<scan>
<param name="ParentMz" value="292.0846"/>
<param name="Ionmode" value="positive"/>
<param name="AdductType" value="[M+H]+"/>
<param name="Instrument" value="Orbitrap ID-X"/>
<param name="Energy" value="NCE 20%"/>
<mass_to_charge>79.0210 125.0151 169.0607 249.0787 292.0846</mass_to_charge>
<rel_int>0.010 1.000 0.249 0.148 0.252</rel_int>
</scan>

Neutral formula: C14H14ClN3O2
Write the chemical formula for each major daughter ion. 125.0151 C7H6Cl+
Which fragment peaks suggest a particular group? 125.0151 = chlorobenzyl
Deduced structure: O=C(NCc1ccc(Cl)cc1)c1cn2c(n1)COCC2
